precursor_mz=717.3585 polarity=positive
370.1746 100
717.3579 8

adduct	[2M+Na]+
neutral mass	347.1845
formula	C18H25N3O4
precursor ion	C36H50N6NaO8+
rdbe	8
instrument	Bruker timsTOF Pro 2
collision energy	20 eV
ccs	259.4
